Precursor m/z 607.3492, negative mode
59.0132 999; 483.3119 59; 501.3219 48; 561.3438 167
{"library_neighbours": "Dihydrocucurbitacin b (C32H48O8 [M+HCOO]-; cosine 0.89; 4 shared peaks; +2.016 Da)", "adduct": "[M+HCOO]-", "formula": "C32H50O8", "neutral_losses": "CH2O2 (formic acid from the adduct) to 561.3438", "class": "Lipids and lipid-like molecules > Steroids and steroid derivatives > Cucurbitacins", "np_class": "Terpenoids / Triterpenoids / Cucurbitane triterpenoids", "smiles": "CC(=O)OC(C)(C)CCC(=O)C(C)(O)C1C(O)CC2(C)C3CC=C4C(CC(O)C(O)C4(C)C)C3(C)C(=O)CC12C", "name": "Cucurbitacin IIa", "main_genus": "Hemsleya", "instrument": "Orbitrap ID-X", "collision_energy": "NCE 20%"}
